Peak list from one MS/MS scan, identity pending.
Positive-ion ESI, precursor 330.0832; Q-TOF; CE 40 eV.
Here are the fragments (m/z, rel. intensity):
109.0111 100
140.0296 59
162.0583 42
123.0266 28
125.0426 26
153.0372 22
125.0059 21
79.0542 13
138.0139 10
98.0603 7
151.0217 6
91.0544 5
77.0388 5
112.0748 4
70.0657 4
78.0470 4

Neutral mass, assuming [M+H]+: 330.0832 - 1.0073 = 329.0759 Da.
Formula: C14H19NO4S2, +1.1 ppm, RDBE 6 (one of 71 candidates at 10 ppm).
Peak-by-peak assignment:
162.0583 C6H12NO2S+, loss of C8H8O2S
153.0372 C8H9OS+, loss of C6H11NO3S
140.0296 C7H8OS+, loss of C7H12NO3S
138.0139 C7H6OS+, loss of C7H14NO3S
125.0426 C7H9S+, loss of C7H11NO4S
125.0059 C6H5OS+, loss of C8H15NO3S
123.0266 C7H7S+, loss of C7H13NO4S
109.0111 C6H5S+, loss of C8H15NO4S
79.0542 C6H7+, loss of C8H13NO4S2
Substructure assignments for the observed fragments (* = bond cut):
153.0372 *COc1ccc(SC)cc1
140.0296 *Oc1ccc(SC)cc1
138.0139 *Oc1ccc(SC)cc1
125.0426 *c1ccc(SC)cc1
In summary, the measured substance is CSc1ccc(OCC(=O)N(C)C2CCS(=O)(=O)C2)cc1, of composition C14H19NO4S2.
